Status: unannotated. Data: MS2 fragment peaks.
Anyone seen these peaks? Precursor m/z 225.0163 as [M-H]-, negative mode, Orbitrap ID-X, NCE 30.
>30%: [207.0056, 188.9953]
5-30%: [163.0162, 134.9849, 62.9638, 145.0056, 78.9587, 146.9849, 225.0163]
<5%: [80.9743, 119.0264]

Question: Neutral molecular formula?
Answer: C6H11O7P
Question: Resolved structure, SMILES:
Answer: O=C(O)CCC(CP(=O)(O)O)C(=O)O
